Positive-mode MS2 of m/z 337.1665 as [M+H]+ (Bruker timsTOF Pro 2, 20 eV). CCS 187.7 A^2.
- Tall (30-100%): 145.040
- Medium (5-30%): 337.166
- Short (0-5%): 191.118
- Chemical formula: C19H20N4O2
- Write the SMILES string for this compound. COc1cccc(N2CCN(C(=O)c3ccc4[nH]cnc4c3)CC2)c1
